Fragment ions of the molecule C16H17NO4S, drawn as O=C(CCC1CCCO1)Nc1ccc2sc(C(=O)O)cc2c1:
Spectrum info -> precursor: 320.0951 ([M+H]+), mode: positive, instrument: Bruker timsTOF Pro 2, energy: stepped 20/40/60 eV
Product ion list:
peaks = [(79.0549, 7, "C6H7+"), (81.0707, 12, "C6H9+"), (85.0291, 24, "C4H5O2+"), (109.0654, 5, "C7H9O+"), (127.0761, 100, "C7H11O2+"), (150.0382, 5, "C8H8NS+"), (165.0014, 13), (192.0125, 27, "C9H6NO2S+")]
CCS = 179.9
